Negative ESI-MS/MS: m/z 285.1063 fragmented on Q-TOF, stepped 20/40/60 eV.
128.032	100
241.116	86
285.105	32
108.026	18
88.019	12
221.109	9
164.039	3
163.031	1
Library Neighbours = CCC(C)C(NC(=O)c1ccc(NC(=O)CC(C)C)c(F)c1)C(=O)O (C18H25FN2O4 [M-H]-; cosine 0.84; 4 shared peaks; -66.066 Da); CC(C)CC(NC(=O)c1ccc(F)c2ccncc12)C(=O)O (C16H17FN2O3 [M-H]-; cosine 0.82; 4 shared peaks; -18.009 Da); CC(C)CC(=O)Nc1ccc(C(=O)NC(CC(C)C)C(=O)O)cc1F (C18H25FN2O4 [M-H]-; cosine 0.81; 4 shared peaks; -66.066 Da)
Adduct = [M-H]-
Neutral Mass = 286.1129
Candidate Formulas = C13H16F2N2O3 (+2.4 ppm), C8H20ClFN6S (-2.4 ppm), C17H19O2P (+4.6 ppm); 30 CHNOPSFCl formulas within 10 ppm
Formula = C13H16F2N2O3
Fragments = 241.116 C12H15F2N2O-, 221.109 C12H14FN2O-, 128.032 C6H4F2N-, 108.026 C6H3FN-, 88.019 C6H2N-
Rdbe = 6
Smiles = CC(C)(C)C(NC(=O)c1ccc(C(F)F)nc1)C(=O)O
